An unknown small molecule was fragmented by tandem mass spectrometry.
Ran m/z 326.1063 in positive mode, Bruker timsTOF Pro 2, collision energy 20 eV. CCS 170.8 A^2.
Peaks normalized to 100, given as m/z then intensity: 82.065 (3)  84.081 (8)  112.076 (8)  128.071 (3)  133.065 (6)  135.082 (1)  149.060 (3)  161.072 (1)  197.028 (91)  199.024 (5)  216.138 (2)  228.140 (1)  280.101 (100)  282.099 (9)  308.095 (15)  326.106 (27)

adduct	[M+H]+
formula	C15H19NO5S
smiles	CC1(C(=O)O)CCN(S(=O)(=O)c2ccc3c(c2)CCCO3)C1
name	1-(3,4-dihydro-2H-1-benzopyran-6-sulfonyl)-3-methylpyrrolidine-3-carboxylic acid
